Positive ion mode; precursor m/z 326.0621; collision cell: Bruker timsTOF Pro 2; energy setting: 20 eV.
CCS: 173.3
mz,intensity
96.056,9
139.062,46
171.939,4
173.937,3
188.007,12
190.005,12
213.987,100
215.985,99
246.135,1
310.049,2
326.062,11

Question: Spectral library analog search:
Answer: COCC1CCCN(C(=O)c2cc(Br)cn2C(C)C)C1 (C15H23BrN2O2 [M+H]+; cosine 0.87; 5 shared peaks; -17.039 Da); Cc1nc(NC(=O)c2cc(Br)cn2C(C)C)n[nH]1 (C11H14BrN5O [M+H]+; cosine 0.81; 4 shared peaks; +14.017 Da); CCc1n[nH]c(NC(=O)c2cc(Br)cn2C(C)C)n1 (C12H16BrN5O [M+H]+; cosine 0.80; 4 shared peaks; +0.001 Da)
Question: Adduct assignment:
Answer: [M+H]+
Question: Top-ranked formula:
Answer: C12H16BrN5O
Question: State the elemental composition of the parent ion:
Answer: C12H17BrN5O+
Question: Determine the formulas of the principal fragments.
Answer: 213.987 C8H9BrNO+; 188.007 C7H11BrN+; 139.062 C5H7N4O+
Question: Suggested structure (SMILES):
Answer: Cc1nc(CNC(=O)c2cc(Br)cn2C(C)C)n[nH]1
Question: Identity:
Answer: 4-bromo-N-[(5-methyl-1H-1,2,4-triazol-3-yl)methyl]-1-(propan-2-yl)-1H-pyrrole-2-carboxamide
